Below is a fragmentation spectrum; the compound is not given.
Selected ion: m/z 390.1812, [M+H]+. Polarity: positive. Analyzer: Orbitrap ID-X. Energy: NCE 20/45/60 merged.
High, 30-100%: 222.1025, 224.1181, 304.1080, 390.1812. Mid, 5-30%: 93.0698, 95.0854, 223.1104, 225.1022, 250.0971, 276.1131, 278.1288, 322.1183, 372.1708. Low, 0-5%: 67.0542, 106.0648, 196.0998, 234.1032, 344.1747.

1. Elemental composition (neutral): C23H23N3O3
2. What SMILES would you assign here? CC1=CCC(C(=O)O)C(C(=O)Nc2ccc(-c3cn4cccc(C)c4n3)cc2)C1
